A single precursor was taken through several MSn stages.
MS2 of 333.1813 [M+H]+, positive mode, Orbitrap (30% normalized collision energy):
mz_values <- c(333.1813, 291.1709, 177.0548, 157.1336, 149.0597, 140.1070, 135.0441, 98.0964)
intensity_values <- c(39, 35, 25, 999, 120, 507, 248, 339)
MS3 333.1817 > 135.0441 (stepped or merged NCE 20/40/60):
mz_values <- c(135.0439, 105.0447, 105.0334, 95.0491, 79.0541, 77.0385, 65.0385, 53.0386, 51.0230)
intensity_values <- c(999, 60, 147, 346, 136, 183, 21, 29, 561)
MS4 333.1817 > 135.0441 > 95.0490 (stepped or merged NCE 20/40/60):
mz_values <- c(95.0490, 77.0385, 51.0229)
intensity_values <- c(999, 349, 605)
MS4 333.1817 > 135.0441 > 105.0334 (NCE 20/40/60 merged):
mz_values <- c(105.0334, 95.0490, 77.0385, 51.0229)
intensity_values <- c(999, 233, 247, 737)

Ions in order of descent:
C18H25N2O4+ -(C10H18N2O2)-> C8H7O2+ -(C2O)-> C6H7O+
C18H25N2O4+ -(C10H18N2O2)-> C8H7O2+ -(CH2O)-> C7H5O+
Which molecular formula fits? C18H24N2O4. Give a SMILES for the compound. CC(=O)N1CCC(CNC(=O)CCc2cccc3c2OCO3)CC1.
